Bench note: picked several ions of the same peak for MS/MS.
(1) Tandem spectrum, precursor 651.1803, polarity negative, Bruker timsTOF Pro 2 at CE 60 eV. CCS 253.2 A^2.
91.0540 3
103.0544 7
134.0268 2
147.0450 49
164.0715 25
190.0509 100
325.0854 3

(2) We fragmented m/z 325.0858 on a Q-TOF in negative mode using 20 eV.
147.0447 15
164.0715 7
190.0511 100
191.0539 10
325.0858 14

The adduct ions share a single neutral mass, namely 326.0938 from 651.1803 as [2M-H]-, 326.0931 from 325.0858 as [M-H]-.
{"formula": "C14H18N2O5S", "fragments": "from the [M-H]- precursor, 190.0511 C10H8NO3-, 164.0715 C9H10NO2-, 147.0447 C9H7O2-", "smiles": "O=C(O)C(Cc1ccccc1)NC(=O)N1CCS(=O)(=O)CC1"}
